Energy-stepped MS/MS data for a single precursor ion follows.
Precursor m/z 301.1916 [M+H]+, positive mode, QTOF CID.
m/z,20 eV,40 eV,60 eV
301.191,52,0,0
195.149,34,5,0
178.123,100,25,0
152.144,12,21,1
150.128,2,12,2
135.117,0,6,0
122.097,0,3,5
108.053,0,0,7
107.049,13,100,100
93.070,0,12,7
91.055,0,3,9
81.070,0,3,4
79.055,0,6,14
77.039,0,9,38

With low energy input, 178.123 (C11H16NO+) is the prominent product ion; with high energy input, 107.049 (C7H7O+) is.
Label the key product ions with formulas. 195.149 C11H19N2O+; 178.123 C11H16NO+; 152.144 C10H18N+; 150.128 C10H16N+; 107.049 C7H7O+; 93.070 C7H9+; 79.055 C6H7+; 77.039 C6H5+
Formula: C18H24N2O2
Suggested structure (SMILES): O=C(NCc1ccc(O)cc1)N1CCCC2(CC=CCC2)C1
